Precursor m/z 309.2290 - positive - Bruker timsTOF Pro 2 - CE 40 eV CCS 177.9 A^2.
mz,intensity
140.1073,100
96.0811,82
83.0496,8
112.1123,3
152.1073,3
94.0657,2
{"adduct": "[M+H]+", "formula": "C16H28N4O2", "smiles": "CC(NC(=O)CC1CCN(C)CC1)c1nc(C(C)(C)C)no1", "name": "N-[1-(3-tert-butyl-1,2,4-oxadiazol-5-yl)ethyl]-2-(1-methylpiperidin-4-yl)acetamide"}
